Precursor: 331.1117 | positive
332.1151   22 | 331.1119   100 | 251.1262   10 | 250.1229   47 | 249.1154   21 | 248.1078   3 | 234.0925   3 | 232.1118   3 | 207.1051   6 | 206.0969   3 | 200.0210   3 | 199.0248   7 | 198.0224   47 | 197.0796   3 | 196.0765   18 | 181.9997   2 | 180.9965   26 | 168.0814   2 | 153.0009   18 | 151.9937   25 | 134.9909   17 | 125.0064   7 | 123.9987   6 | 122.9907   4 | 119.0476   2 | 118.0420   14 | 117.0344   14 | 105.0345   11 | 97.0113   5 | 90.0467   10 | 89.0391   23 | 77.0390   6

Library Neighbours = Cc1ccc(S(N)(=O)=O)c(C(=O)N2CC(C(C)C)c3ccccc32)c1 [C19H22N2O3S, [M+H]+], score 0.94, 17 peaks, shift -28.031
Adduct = [M+H]+
Candidate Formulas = C17H15F5O (+0.4 ppm), C17H18N2O3S (+1.8 ppm), C14H22ClF3OS (+3.7 ppm), C14H16F2N2O5 (+5.1 ppm), C17H15FN2O4 (+8.6 ppm); 74 CHNOPSFCl formulas within 10 ppm
Formula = C17H18N2O3S
Precursor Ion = C17H19N2O3S+
Groups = amide, sulfonamide, benzene ring
Smiles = Cc1ccc(S(N)(=O)=O)c(C(=O)N2CCc3c(C)cccc32)c1
Instrument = Bruker timsTOF Pro 2
Collision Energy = 20/40/60 eV combined
Ccs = 180.2
